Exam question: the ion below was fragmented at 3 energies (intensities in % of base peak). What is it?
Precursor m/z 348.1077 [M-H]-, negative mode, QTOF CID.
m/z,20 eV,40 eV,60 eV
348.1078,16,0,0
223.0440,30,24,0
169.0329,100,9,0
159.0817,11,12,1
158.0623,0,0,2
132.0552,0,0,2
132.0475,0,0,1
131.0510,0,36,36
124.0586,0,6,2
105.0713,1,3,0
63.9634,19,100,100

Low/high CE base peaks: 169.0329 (C8H9O2S-) / 63.9634 (O2S-).
Empirical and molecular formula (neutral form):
C18H20FNO3S
Structural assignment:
Cc1cccc(CS(=O)(=O)CCC(=O)Nc2cc(C)ccc2F)c1
